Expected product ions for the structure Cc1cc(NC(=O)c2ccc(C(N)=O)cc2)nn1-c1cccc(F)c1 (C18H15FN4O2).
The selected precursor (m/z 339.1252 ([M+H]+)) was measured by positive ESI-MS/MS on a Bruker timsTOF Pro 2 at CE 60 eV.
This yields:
dominant (over 30%): 160.0440	103.0183
intermediate (5 to 30%): 173.0521	148.0560	148.0398	134.0405	133.0325	120.0450	107.0294	95.0295	92.0500	75.0230
CCS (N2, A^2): 187.0
